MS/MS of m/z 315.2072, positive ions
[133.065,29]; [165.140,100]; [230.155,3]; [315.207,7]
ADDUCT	[M+H]+
CANDIDATE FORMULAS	C14H29F3N2S (-1.4 ppm), C19H26N2O2 (+1.6 ppm), C17H31O3P (-3.7 ppm), C13H28F2N2O4 (-5.7 ppm), C14H24F2N6 (-10.0 ppm); 18 CHNOPSFCl formulas within 10 ppm
FORMULA	C19H26N2O2
RDBE	8
GROUPS	amide; lactam; benzene ring; piperidine
SMILES	C1(=O)CCCN1CC1CCCCN1C(=O)c1ccc(C)c(C)c1
INSTRUMENT	Bruker timsTOF Pro 2
COLLISION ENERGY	20 eV
CCS	178.2
